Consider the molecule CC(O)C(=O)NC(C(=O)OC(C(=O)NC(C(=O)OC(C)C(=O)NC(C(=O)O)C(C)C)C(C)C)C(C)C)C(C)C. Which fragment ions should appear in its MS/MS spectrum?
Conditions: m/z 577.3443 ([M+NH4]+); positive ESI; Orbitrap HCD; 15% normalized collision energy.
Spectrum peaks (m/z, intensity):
mz_array <- c(371.217, 343.223, 560.317, 514.312, 542.306, 389.228)
intensity_array <- c(100, 40, 35, 24, 22, 9)
ion <- c("C18H31N2O6+", "C17H31N2O5+", "C26H46N3O10+", "C25H44N3O8+", "C26H44N3O9+", "C18H33N2O7+")
